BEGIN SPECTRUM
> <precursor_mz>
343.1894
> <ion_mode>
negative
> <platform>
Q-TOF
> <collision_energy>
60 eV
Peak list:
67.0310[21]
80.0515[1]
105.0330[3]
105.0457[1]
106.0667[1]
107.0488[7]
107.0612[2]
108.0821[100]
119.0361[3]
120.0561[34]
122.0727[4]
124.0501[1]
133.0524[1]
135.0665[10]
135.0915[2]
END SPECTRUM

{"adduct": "[M-H]-", "formula": "C17H24N6O2", "smiles": "CN(CC1OCCC1c1ncn[nH]1)C(=O)c1ccnn1CC1CCC1"}
